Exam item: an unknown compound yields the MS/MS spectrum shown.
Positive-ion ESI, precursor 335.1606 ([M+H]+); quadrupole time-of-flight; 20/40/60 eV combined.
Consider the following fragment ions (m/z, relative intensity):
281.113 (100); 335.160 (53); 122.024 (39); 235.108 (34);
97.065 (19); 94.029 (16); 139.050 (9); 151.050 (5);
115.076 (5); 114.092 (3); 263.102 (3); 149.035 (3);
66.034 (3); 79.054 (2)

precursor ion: C17H23N2O5+
formula: C17H22N2O5
smiles: O=C(NC(C(=O)O)C1CCCOC1)c1ccnc(OC2CCC2)c1
